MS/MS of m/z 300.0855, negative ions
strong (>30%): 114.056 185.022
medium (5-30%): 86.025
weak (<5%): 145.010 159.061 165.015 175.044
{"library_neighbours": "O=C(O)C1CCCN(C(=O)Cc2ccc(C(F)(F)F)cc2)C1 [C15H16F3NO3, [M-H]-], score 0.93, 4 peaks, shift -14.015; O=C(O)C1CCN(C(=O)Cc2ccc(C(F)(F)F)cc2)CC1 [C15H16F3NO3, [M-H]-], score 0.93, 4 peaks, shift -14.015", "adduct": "[M-H]-", "neutral_mass": "301.0926", "formula": "C14H14F3NO3", "smiles": "C(=O)(Cc1ccccc1C(F)(F)F)N(CC(=O)O)C1CC1", "instrument": "Bruker timsTOF Pro 2", "collision_energy": "40 eV", "ccs": "165.6"}
